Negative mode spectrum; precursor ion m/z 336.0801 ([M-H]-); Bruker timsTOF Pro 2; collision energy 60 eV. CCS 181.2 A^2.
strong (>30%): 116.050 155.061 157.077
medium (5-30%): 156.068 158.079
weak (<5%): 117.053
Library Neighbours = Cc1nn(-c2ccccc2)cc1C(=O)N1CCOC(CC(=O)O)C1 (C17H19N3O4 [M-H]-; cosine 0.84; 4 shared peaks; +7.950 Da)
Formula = C18H15N3O2S
Fragments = 157.077 C10H9N2-, 155.061 C10H7N2-, 116.050 C8H6N-
Rdbe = 13
Smiles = Cc1ccc(NS(=O)(=O)c2ccc(CC#N)cc2)c2cccnc12
